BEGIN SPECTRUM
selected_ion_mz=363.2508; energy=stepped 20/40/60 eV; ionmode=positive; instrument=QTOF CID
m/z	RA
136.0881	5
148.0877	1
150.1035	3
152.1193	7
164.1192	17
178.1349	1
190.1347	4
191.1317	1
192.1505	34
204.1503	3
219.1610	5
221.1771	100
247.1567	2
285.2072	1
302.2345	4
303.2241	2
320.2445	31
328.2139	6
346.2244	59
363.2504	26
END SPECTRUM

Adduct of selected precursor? [M+H]+
NEUTRAL_LOSSES: H3N (ammonia) to 346.2244
MolecularFormula: C18H30N6O2
Resolved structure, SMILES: CCCC(NC(N)=O)C(=O)N1CCCC(c2nnc3n2CCCCC3)C1
